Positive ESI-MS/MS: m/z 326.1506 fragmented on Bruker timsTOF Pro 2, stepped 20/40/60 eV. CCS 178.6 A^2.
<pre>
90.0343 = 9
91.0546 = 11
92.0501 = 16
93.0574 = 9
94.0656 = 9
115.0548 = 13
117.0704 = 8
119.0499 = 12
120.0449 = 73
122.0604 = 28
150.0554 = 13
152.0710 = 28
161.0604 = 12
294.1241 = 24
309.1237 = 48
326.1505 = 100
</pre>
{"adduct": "[M+H]+", "formula": "C18H19N3O3", "fragments": "309.1237 C18H17N2O3+, 294.1241 C17H16N3O2+, 152.0710 C8H10NO2+, 122.0604 C7H8NO+, 120.0449 C7H6NO+", "smiles": "COCc1cncc(C(=O)N2CCc3c(cccc3C(N)=O)C2)c1", "name": "2-[5-(methoxymethyl)pyridine-3-carbonyl]-1,2,3,4-tetrahydroisoquinoline-5-carboxamide"}
